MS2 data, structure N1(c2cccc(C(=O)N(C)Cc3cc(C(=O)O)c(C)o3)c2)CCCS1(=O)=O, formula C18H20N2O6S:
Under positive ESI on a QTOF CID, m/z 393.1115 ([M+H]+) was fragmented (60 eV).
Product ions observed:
High, >30%: 121.029 [C7H5O2+]; 139.041 | Mid, 5-30%: 65.038 [C5H5+]; 77.038 [C6H5+]; 79.019 [C5H3O+]; 103.059; 104.049 [C7H6N+]; 106.065 [C7H8N+]; 117.057 [C8H7N+]; 182.098; 196.043 [C9H10NO2S+]; 224.034
